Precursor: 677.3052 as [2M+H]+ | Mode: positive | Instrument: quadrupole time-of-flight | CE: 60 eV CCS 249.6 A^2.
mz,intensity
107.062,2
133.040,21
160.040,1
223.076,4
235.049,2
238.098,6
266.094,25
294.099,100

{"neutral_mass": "338.1491", "formula": "C17H18N6O2", "smiles": "n1nn(C)c2ncc(C(=O)Nc3cc(C(=O)NCC)ccc3C)cc12"}
